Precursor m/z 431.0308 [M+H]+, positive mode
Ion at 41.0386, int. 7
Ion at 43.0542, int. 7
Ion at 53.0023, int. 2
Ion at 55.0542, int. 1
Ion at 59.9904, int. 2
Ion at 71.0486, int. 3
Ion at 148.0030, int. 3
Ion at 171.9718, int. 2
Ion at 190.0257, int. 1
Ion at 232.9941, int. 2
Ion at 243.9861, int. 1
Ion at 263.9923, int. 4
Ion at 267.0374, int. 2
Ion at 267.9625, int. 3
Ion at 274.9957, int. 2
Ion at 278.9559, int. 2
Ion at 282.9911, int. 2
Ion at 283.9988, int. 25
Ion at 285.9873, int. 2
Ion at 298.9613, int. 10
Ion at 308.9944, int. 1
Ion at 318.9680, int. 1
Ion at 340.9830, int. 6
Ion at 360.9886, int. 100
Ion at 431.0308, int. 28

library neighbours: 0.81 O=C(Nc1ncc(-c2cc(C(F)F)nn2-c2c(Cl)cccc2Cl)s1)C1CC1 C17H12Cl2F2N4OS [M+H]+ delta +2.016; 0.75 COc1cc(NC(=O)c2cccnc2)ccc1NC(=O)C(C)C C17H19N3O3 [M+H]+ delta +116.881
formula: C17H14Cl2F2N4OS
fragments: 360.9886 C13H9Cl2F2N4S+; 340.9830 C13H8Cl2FN4S+; 71.0486 C4H7O+; 43.0542 C3H7+; 41.0386 C3H5+
smiles: CC(C)C(=O)Nc1ncc(-c2cc(C(F)F)nn2-c2c(Cl)cccc2Cl)s1
name: BMS-5
instrument: Orbitrap ID-X
collision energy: NCE 20/30/60 merged
